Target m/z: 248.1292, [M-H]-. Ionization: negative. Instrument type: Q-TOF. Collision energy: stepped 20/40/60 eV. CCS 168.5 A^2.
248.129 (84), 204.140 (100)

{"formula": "C14H19NO3", "neutral_losses": "CO2 (carbon dioxide) to 204.140", "smiles": "CC1CN(Cc2cccc(C(=O)O)c2)CCCO1", "name": "3-[(2-methyl-1,4-oxazepan-4-yl)methyl]benzoic acid"}
